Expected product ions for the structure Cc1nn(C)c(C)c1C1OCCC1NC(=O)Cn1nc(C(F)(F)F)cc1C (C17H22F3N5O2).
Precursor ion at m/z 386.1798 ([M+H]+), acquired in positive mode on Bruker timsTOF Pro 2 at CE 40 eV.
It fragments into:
mz	norm. int.
80.050	3
86.061	3
98.061	7
108.045	5
111.093	38
123.092	9
126.056	8
149.108	2
151.088	6
161.108	7
163.048	100
178.135	10
179.118	4
218.128	3
258.085	19
276.097	26
